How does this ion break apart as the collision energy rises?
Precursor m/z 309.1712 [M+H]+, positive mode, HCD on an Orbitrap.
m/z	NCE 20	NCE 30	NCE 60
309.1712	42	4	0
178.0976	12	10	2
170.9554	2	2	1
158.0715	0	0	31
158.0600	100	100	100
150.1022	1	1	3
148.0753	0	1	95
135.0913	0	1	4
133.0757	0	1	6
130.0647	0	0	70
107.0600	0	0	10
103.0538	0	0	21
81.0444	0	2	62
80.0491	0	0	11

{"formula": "C18H20N4O", "smiles": "Cn1ccc2c(C(=O)N3CCCC(c4cn[nH]c4)C3)cccc21", "name": "1-methyl-4-[3-(1H-pyrazol-4-yl)piperidine-1-carbonyl]-1H-indole"}
